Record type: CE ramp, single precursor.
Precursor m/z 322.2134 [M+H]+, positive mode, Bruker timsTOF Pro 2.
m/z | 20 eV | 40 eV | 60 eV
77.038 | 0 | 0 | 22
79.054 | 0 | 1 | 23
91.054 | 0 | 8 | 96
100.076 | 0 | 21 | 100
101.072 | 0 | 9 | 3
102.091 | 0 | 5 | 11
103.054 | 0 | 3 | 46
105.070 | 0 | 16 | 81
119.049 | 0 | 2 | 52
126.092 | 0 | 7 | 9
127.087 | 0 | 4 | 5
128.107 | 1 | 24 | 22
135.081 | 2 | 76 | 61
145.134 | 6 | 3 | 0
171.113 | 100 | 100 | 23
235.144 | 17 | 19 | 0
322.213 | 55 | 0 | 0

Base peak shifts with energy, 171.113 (C8H15N2O2+) first, then 100.076 (C5H10NO+) at the top of the ramp.
What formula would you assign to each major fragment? 235.144 C13H19N2O2+, 171.113 C8H15N2O2+, 135.081 C9H11O+, 128.107 C7H14NO+, 119.049 C8H7O+, 105.070 C8H9+, 103.054 C8H7+, 102.091 C5H12NO+. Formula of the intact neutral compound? C17H27N3O3. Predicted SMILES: C1CN(CCCNC(=O)NCc2ccc(COC)cc2)CCO1.
